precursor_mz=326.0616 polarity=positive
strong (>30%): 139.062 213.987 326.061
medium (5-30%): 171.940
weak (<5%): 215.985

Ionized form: [M+H]+. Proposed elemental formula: C12H16BrN5O. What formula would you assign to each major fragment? 213.987 C8H9BrNO+, 171.940 C5H3BrNO+, 139.062 C5H7N4O+. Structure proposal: CCn1cnnc1NC(=O)c1cc(Br)cn1C(C)C. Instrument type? Bruker timsTOF Pro 2. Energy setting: 20 eV. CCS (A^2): 171.4.
